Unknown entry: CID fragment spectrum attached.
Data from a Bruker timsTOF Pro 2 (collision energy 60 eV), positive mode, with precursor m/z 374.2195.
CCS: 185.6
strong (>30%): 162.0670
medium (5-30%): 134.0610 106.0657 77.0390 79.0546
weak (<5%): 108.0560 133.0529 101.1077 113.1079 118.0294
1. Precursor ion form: [M+H]+
2. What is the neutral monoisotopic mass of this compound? 373.2114
3. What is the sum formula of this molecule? C19H27N5O3
4. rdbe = 9
5. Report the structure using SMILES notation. Cc1[nH]c2ccnn2c(=O)c1CC(=O)N1CCN(C2CCOCC2)CC1C
